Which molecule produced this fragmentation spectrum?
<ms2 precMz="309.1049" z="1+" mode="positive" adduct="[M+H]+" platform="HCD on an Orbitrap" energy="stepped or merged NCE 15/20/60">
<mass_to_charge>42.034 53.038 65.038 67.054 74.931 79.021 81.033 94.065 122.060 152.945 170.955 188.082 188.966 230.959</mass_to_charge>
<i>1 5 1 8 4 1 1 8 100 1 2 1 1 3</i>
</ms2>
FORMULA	C15H14F2N2O3
SMILES	Cc1cc(C(=O)NC(C(=O)O)c2cc(F)ccc2F)c(C)[nH]1
